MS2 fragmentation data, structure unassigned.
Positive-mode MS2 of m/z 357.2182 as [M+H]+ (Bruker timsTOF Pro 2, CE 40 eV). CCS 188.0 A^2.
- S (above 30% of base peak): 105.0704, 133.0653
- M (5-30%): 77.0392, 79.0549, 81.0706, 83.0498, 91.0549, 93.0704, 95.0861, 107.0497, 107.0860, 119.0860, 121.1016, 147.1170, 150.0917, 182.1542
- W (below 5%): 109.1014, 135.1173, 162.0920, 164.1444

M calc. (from [M+H]+): 357.2182 - 1.0073 = 356.2109 Da
10 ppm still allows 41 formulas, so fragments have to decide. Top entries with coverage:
C18H29FN2O4 -0.6 ppm, 100%
C14H28N8OS +0.7 ppm, 100%
C21H28N2O3 +2.6 ppm, 100%
Candidate C21H28N2O3 preferred (+2.6 ppm, RDBE 9); candidates such as C18H29FN2O4 achieve the same coverage only with more heteroatom kinds.
Fragment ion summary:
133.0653 C9H9O+, loss of C12H20N2O2
121.1016 C9H13+, loss of C12H16N2O3
105.0704 C8H9+, loss of C13H20N2O3
93.0704 C7H9+, loss of C14H20N2O3
91.0549 C7H7+, loss of C14H22N2O3; benzyl/tropylium
83.0498 C5H7O+, loss of C16H22N2O2
79.0549 C6H7+, loss of C15H22N2O3
The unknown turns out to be N-(3,4-dihydro-2H-1-benzopyran-3-yl)-1-(oxan-4-yl)-2-azaspiro[3.3]heptane-2-carboxamide; its formula is C21H28N2O3 and its SMILES is O=C(NC1COc2ccccc2C1)N1CC2(CCC2)C1C1CCOCC1.
